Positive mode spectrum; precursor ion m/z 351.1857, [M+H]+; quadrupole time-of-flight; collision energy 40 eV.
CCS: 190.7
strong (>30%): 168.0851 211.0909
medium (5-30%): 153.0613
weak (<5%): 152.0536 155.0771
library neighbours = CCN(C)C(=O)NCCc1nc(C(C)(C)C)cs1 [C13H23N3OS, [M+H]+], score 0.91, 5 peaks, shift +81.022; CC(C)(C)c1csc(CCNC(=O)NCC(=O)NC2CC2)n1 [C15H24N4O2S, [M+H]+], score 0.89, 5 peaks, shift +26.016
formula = C17H26N4O2S
fragments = 211.0909 C10H15N2OS+; 168.0851 C9H14NS+; 155.0771 C8H13NS+; 153.0613 C8H11NS+; 152.0536 C8H10NS+
smiles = CC(C)(C)c1csc(CCNC(=O)N2CC(=O)N(CC3CC3)C2)n1
